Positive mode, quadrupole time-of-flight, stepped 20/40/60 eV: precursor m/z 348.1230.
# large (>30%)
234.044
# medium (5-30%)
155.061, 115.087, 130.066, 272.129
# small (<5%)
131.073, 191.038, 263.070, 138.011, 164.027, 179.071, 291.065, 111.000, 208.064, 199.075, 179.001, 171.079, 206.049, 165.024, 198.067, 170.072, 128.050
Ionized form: [M+H]+. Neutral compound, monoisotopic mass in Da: 347.1149. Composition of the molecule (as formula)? C16H18ClN5O2. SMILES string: C=CCNC(=O)CNC(=O)Nc1nn(-c2ccccc2Cl)cc1C.
